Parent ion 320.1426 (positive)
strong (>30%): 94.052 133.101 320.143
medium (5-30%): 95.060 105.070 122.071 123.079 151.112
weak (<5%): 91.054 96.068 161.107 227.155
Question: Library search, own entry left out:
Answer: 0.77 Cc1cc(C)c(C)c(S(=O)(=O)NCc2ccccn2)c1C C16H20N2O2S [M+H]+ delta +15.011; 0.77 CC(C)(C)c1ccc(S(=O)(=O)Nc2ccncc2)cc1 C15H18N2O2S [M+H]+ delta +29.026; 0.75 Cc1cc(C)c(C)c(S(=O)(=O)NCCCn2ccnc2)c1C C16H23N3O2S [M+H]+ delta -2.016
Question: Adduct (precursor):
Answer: [M+H]+
Question: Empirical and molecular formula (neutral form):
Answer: C16H21N3O2S
Question: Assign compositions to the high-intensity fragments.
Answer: 133.101 C10H13+, 123.079 C6H9N3+, 122.071 C6H8N3+, 95.060 C5H7N2+, 94.052 C5H6N2+
Question: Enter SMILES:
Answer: Cc1cc(C)c(C)c(S(=O)(=O)N2CCc3nc[nH]c3C2)c1C
Question: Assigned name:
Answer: 5-(2,3,5,6-TETRAMETHYLBENZENESULFONYL)-1H,4H,5H,6H,7H-IMIDAZO[4,5-C]PYRIDINE
Question: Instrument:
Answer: Orbitrap ID-X
Question: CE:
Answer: merged NCE 20/45/60
